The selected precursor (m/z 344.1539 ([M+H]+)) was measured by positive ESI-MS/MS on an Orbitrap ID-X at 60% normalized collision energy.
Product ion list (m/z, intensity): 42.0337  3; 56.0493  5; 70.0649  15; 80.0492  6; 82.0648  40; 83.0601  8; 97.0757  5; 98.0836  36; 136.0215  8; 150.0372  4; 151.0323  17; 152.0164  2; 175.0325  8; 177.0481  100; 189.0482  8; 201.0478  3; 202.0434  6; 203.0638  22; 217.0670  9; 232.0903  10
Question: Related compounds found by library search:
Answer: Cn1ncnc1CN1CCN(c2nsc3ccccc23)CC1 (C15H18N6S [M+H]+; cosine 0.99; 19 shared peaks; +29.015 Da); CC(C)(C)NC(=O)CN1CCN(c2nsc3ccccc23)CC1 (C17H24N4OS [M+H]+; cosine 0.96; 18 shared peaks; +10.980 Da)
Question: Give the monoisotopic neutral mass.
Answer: 343.1467
Question: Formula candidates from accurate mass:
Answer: C17H21N5OS (-0.2 ppm), C9H23ClFN9S (-1.0 ppm), C12H24F2N3O4P (-1.8 ppm), C14H19F6N3 (-4.9 ppm); 25 CHNOPSFCl formulas within 5 ppm
Question: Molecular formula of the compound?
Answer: C17H21N5OS
Question: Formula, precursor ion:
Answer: C17H22N5OS+
Question: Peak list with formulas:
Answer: 232.0903 C12H14N3S+, 203.0638 C11H11N2S+, 177.0481 C9H9N2S+, 151.0323 C7H7N2S+, 98.0836 C5H10N2+, 83.0601 C4H7N2+, 82.0648 C5H8N+, 70.0649 C4H8N+
Question: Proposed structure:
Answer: c1ccc2snc(N3CCN(Cc4nc(C(C)C)no4)CC3)c2c1
Question: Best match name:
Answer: 3-(4-{[3-(propan-2-yl)-1,2,4-oxadiazol-5-yl]methyl}piperazin-1-yl)-1,2-benzothiazole
